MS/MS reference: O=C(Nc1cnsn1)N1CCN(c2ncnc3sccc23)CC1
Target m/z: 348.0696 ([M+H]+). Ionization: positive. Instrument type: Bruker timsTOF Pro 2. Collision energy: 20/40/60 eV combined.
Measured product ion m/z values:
large (above 30% of base peak): m/z 178.044 [C8H8N3S+], 221.086 [C10H13N4S+]
medium (5-30%): m/z 127.992 [C3H2N3OS+], 137.017 [C6H5N2S+], 151.033, 247.065 [C11H11N4OS+], 348.070 [C13H14N7OS2+]
small (below 5%): m/z 135.002 [C6H3N2S+], 152.030, 164.028 [C7H6N3S+], 204.059 [C10H10N3S+]
